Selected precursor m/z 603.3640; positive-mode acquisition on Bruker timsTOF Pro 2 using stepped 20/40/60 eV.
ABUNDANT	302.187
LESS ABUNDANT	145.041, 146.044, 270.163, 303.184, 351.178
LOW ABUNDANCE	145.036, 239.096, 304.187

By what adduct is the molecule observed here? [2M+H]+. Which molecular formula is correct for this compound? C17H23N3O2. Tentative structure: CC(C)(CNC(=O)c1cnc2cc[nH]c2c1)C1CCOCC1.
